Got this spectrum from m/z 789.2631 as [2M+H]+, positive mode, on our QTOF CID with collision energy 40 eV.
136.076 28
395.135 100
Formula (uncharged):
C20H18N4O5
Note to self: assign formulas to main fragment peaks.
395.135 C20H19N4O5+, 136.076 C8H10NO+
Proposed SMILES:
COc1ccc(N2CC(C(=O)Nc3ccc(-c4noc(=O)[nH]4)cc3)CC2=O)cc1
